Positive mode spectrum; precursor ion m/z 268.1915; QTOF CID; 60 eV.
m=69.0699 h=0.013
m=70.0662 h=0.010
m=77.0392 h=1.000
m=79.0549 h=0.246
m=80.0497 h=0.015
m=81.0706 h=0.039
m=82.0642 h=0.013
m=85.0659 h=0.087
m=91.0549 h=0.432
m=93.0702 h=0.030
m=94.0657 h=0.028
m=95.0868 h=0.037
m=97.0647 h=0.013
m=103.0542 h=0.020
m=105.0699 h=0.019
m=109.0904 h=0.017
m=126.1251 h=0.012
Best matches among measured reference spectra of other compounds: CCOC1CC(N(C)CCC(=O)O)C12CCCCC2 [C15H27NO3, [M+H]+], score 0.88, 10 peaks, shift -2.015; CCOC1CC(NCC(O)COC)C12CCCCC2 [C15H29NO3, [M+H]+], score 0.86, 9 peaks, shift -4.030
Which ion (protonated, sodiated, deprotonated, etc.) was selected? [M+H]+
Possible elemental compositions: C8H25N7OS (+0.4 ppm), C12H26FNO4 (-1.4 ppm), C15H25NO3 (+2.9 ppm), C13H27F2NS (+3.7 ppm), C8H22FN7O2 (+8.7 ppm); 8 CHNOPSFCl formulas within 10 ppm
Write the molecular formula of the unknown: C15H25NO3
Determine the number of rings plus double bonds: 4
Structure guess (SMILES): O=C(NC(C1CC1)C(CO)C1CC1)C1CCCOC1
